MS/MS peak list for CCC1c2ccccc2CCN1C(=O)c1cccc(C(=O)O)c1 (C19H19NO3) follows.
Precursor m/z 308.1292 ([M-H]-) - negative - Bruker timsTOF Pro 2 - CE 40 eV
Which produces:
- TALL (> 30 %): 77.0394, 130.0666, 234.0926, 264.1395
- MEDIUM (5–30 %): 115.0557, 120.0448, 131.0873, 236.1088
- SHORT (≤ 5 %): 132.0429, 133.0651, 186.0930
